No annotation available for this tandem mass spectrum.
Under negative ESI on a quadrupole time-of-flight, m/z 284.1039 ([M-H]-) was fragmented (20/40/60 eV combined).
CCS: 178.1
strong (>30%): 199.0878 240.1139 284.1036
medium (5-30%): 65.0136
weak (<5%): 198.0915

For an [M-H]- ion, the uncharged species has mass 284.1039 + 1.0073 = 285.1112 Da.
We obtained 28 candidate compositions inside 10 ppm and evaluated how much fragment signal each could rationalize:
C15H15N3O3 -0.6 ppm, 100%
C9H16N7O2P +3.0 ppm, 100%
C10H15F4N3O2 +4.0 ppm, 100%
C8H12FN9O2 +4.8 ppm, 100%
C13H20NO4P -6.4 ppm, 98%
Fragment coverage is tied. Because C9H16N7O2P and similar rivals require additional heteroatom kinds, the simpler C15H15N3O3 is chosen (-0.6 ppm; RDBE 10).
What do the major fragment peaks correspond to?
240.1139 C14H14N3O-, loss of carbon dioxide (CO2)
65.0136 C3HN2-, loss of C12H13NO3
Each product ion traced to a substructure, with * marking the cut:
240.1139 *c1cc(NC(=O)C2(C)CCc3ccccc32)n[nH]1
65.0136 *c1cc(*)[nH]n1
Formula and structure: C15H15N3O3; CC1(C(=O)Nc2cc(C(=O)O)[nH]n2)CCc2ccccc21
